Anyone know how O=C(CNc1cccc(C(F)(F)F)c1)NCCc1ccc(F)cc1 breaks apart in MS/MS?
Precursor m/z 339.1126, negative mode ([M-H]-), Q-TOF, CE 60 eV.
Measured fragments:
abundant [> 30 %]: m/z 109.0523,145.0286,160.0400
less abundant [5–30 %]: m/z 109.0442 [C7H6F-],109.0472,145.0534 [C9H7NO-]
low abundance [≤ 5 %]: m/z 123.0918 [C7H11N2-]
Collision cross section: 181.4
